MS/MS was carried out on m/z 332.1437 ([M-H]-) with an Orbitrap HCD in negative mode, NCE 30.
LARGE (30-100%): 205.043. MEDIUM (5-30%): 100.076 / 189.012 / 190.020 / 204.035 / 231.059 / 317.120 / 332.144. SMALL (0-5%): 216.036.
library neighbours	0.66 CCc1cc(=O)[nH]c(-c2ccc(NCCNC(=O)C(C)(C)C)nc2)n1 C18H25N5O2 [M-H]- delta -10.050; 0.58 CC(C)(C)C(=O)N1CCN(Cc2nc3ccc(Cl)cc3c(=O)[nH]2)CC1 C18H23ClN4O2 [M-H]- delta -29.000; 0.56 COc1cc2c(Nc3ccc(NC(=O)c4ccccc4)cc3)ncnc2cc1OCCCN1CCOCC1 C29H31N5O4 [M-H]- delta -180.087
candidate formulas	C17H23N3O2S (-0.4 ppm), C12H24ClN7S (+2.2 ppm), C11H26Cl2FN5O (+3.4 ppm), C10H20FN9OS (+4.3 ppm); 24 CHNOPSFCl formulas within 5 ppm
formula	C17H23N3O2S
rdbe	8
groups	amide; methoxy; thioether; benzene ring; imidazole
smiles	COc1ccc(-c2cnc(SCCNC(=O)C(C)(C)C)[nH]2)cc1
name	N-(2-((5-(4-methoxyphenyl)-1H-imidazol-2-yl)thio)ethyl)pivalamide
